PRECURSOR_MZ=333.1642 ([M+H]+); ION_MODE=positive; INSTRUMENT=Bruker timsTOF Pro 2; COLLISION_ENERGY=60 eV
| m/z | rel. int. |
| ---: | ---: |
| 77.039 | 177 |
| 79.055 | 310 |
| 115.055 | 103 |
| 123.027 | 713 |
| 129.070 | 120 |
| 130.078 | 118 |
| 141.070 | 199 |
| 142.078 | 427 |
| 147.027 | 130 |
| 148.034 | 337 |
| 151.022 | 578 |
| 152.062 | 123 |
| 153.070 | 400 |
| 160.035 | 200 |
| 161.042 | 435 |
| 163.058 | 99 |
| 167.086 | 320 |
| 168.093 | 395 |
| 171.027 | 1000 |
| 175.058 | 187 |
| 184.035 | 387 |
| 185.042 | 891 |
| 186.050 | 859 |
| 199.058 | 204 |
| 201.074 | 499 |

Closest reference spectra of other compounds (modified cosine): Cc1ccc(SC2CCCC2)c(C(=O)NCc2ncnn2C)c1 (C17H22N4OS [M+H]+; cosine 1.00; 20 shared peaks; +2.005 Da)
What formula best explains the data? C18H24N2O2S
Connectivity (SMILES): Cc1ccc(SC2CCCC2)c(C(=O)N2CCC(C(N)=O)C2)c1
Which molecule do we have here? 1-[2-(cyclopentylsulfanyl)-5-methylbenzoyl]pyrrolidine-3-carboxamide
